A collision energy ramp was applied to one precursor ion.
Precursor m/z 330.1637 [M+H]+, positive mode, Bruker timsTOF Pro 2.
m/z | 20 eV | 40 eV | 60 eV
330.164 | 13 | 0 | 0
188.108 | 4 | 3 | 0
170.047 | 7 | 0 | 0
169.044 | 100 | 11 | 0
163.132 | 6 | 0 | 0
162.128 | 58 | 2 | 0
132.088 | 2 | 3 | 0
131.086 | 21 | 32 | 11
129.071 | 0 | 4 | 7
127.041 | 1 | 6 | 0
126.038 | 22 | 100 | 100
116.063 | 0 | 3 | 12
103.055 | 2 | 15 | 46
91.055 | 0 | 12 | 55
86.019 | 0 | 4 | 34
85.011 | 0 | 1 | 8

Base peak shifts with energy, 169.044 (C7H9N2OS+) first, then 126.038 (C6H8NS+) at the top of the ramp.
Q: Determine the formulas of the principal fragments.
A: 169.044 C7H9N2OS+; 162.128 C11H16N+; 131.086 C10H11+; 126.038 C6H8NS+; 116.063 C9H8+; 103.055 C8H7+; 91.055 C7H7+
Q: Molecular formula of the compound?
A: C18H23N3OS
Q: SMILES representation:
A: Cc1nc(CNC(=O)N(C)CC2(c3ccccc3)CC2)sc1C
